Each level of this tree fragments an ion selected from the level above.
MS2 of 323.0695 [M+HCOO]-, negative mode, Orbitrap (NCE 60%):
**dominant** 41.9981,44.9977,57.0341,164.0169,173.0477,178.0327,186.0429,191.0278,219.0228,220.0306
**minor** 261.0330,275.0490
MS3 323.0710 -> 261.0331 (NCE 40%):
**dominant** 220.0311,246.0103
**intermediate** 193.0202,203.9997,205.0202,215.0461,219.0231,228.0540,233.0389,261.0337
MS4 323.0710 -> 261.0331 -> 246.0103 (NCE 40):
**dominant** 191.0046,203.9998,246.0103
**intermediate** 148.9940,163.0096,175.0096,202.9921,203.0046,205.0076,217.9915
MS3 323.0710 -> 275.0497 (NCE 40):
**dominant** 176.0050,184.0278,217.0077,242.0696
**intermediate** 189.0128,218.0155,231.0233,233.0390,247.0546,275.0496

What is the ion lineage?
C14H15N2O5S- -(C2H6O2)-> C12H9N2O3S- -(CH3)-> C11H6N2O3S-
C14H15N2O5S- -(CH4O2)-> C13H11N2O3S-
Question: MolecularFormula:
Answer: C13H14N2O3S
Question: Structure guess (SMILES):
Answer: c1(C(=O)N2CC(C)(O)C2)ccc2c(c1)NC(=O)CS2
